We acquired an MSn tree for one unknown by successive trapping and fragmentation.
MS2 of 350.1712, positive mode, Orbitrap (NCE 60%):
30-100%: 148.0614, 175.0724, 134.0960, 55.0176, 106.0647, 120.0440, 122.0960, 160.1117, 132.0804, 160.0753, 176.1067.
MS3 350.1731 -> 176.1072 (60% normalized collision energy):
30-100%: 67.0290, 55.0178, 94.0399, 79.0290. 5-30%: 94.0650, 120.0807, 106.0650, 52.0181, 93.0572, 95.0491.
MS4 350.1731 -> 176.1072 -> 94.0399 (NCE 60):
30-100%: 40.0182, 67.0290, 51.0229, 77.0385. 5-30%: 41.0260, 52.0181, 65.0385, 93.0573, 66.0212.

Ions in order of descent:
C18H20N7O+ -(C7H6N6)-> C11H14NO+
Precursor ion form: [M+H]+
Determine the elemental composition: C18H19N7O
Structure, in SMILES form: n1cncn1-c1cc(N2CC(C(=O)N(CC)c3ccccc3)C2)ncn1
